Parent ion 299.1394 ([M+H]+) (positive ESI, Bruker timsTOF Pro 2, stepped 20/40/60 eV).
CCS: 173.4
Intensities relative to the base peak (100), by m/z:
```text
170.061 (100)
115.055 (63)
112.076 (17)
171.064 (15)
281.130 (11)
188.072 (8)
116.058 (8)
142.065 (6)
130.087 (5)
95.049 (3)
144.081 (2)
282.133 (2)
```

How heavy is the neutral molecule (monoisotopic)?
298.1317
Formula, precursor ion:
C17H19N2O3+
Top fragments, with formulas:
281.130 C17H17N2O2+, 170.061 C11H8NO+, 112.076 C6H10NO+
What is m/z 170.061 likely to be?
C11H8NO+
Which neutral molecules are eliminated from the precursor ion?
H2O (water) to 281.130
Proposed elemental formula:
C17H18N2O3
DBE:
10
Which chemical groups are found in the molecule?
carboxylic acid; amide; benzene ring
Can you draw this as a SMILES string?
O=C(NC1CCCC1C(=O)O)c1ccc(-c2ccccc2)[nH]1
